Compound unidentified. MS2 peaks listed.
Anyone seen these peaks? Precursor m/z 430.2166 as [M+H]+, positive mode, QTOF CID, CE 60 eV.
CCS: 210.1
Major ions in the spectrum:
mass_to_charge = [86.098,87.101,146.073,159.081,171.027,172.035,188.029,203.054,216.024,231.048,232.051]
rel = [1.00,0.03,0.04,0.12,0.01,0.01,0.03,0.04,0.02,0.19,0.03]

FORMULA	C23H31N3O3S
SMILES	CCN(CC)CC(=O)N1CCN(C(=O)c2cc(-c3ccc(OC)cc3)c(C)s2)CC1
